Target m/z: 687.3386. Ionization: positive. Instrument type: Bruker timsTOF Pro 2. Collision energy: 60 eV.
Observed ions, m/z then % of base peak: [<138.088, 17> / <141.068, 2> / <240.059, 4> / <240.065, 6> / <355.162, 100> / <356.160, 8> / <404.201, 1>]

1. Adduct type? [2M+Na]+
2. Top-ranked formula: C18H24N2O4
3. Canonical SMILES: O(C)c1cccc2cc(C(C)NC(=O)N(C)CC3CCCO3)oc12
